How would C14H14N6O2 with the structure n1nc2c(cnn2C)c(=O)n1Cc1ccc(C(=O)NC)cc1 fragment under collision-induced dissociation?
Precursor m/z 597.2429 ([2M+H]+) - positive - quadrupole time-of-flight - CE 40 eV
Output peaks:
299.124 79 <C14H15N6O2+>
271.119 6
240.077 20
148.076 100 <C9H10NO+>
120.081 6 <C8H10N+>
109.039 3
